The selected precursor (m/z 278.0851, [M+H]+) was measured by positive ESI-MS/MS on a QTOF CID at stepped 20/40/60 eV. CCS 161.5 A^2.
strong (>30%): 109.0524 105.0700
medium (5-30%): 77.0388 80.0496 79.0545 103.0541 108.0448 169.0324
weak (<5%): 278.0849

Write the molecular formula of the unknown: C14H15NO3S. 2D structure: Cc1ccc(S(=O)(=O)Nc2ccccc2O)c(C)c1. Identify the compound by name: N-(2-hydroxyphenyl)-2,4-dimethylbenzene-1-sulfonamide.
